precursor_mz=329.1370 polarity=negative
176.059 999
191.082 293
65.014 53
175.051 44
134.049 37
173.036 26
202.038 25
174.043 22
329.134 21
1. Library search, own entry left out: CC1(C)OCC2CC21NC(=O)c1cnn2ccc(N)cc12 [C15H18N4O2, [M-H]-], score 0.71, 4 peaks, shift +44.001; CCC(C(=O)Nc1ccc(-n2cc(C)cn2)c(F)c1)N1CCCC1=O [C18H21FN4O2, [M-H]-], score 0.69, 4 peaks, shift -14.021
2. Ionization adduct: [M-H]-
3. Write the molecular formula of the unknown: C15H18N6O3
4. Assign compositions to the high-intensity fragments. 191.082 C10H11N2O2-, 176.059 C9H8N2O2-, 65.014 C3HN2-
5. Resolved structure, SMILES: COc1cc2c(cc1NC(=O)NCc1cnn(C)n1)NC(=O)CC2
6. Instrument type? Orbitrap ID-X, MSn scans merged into one pseudo-MS2
7. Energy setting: merged NCE 20/30/40/60
